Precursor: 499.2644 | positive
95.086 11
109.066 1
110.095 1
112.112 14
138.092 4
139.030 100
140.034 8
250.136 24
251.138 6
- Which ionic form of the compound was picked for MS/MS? [2M+H]+
- Neutral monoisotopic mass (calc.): 249.1277
- Which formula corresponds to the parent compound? C13H16FN3O
- Structure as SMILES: O=C(Nc1ccc(F)nc1)N1CCC2(CCC2)C1
- Which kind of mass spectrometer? Bruker timsTOF Pro 2
- CE: 60 eV
- CCS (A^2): 224.7
